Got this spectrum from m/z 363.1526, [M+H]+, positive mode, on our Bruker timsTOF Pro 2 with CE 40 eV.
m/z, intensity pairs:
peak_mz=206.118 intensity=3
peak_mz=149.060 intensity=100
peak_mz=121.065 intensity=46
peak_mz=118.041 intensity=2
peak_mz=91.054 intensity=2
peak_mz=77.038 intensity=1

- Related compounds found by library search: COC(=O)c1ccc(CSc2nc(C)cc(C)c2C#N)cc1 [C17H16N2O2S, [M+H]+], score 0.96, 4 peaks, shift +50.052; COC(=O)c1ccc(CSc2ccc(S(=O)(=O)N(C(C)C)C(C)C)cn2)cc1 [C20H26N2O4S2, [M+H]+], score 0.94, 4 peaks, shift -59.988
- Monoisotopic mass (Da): 362.1442
- Formula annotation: C19H20F2N2O3
- Report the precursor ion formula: C19H21F2N2O3+
- Fragment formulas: 149.060 C9H9O2+, 121.065 C8H9O+
- Unsaturation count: 10
- Structure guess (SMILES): CCN(CC(=O)Nc1c(F)cccc1F)Cc1ccc(C(=O)OC)cc1
